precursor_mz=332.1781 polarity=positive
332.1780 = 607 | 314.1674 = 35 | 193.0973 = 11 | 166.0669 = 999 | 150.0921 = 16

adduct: [M+H]+
formula: C18H22FN3O2
fragments: 314.1674 C18H21FN3O+, 166.0669 C9H9FNO+
smiles: c1(CNC(=O)c2ccc(N(C)C)c(F)c2)ncc(C)c(OC)c1C
instrument: Bruker timsTOF Pro 2
collision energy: 20 eV
ccs: 183.8
